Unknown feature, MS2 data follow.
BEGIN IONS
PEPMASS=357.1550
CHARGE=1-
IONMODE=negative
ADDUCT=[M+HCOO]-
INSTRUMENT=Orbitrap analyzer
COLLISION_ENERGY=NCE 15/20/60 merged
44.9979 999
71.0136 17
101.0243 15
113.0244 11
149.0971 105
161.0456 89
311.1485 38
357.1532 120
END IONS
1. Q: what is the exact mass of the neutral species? 312.1573
2. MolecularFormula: C16H24O6
3. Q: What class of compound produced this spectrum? Lipids and lipid-like molecules > Prenol lipids > Terpene glycosides
4. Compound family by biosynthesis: Terpenoids > Monoterpenoids > Menthane monoterpenoids
5. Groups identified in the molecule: alcohol; glycoside; benzene ring
6. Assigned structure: Cc1ccc(C(C)C)c(OC2OC(CO)C(O)C(O)C2O)c1
7. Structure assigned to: Thymol beta-D-glucopyranoside
8. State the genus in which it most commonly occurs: Chiliadenus
